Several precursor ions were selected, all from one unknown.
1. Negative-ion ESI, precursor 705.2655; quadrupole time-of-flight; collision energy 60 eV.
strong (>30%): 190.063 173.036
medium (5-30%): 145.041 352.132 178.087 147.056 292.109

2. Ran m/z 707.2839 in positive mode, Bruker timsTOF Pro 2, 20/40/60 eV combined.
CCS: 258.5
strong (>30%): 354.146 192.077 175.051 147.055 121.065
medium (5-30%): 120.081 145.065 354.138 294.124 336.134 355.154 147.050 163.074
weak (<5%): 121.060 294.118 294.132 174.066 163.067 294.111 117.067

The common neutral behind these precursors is 353.1364 from 705.2655 as [2M-H]-, 353.1383 from 707.2839 as [2M+H]+.
1. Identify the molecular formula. C19H19N3O4
2. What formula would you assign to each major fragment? from the [2M+H]+ precursor, 354.146 C19H20N3O4+, 192.077 C9H10N3O2+, 175.051 C9H7N2O2+, 147.055 C8H7N2O+, 121.065 C8H9O+
3. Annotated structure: Cc1ccccc1C(CC(=O)O)NC(=O)Cn1c(=O)[nH]c2ccccc21
